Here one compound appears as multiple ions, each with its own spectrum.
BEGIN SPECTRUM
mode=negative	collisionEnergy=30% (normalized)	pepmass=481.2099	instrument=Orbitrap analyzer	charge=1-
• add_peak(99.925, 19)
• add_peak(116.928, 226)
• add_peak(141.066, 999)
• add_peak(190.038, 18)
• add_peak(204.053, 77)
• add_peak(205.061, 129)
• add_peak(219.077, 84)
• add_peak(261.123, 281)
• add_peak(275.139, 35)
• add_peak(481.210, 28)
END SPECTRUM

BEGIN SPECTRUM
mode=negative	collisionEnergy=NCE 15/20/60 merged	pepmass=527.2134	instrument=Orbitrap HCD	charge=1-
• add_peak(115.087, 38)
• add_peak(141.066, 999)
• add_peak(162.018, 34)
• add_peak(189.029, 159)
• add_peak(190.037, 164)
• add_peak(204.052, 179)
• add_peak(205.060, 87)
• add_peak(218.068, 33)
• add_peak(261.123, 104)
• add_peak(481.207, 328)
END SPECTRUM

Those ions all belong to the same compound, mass 482.2172 from 481.2099 as [M-H]-, 482.2152 from 527.2134 as [M+HCOO]-.
Molecular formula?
C25H30N4O6
Annotate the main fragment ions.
from the [M-H]- precursor, 275.139 C15H19N2O3-; 261.123 C14H17N2O3-; 219.077 C11H11N2O3-; 205.061 C10H9N2O3-; 141.066 C6H9N2O2-
Classification:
Organic acids and derivatives > Carboxylic acids and derivatives > Amino acids, peptides, and analogues
Deduced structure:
COc1cc2ncn(CC(=O)NC(C(=O)NCCc3ccc(O)cc3)C(C)C)c(=O)c2cc1OC
